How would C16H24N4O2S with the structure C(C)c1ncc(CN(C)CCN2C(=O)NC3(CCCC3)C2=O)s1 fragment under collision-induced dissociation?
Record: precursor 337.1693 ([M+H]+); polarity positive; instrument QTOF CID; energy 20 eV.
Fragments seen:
-----
337.170 | 100.0 [C16H25N4O2S+]
126.038 | 98.8 [C6H8NS+]
212.140 | 41.6 [C10H18N3O2+]
210.124 | 10.9 [C10H16N3O2+]
224.140 | 4.8 [C11H18N3O2+]
188.082 | 3.1 [C10H10N3O+]
-----
